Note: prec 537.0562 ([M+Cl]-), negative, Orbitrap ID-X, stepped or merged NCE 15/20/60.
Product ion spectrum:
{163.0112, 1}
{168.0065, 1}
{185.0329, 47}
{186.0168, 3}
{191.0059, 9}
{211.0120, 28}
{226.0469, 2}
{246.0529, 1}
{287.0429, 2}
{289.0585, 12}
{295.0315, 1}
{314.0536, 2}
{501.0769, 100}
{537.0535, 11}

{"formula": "C24H12F6N4O2", "precursor_ion": "C24H12ClF6N4O2-", "smiles": "N#Cc1ccc(NC(=O)c2cccc(C(=O)Nc3ccc(C#N)c(C(F)(F)F)c3)c2)cc1C(F)(F)F", "name": "DJ-V-159"}
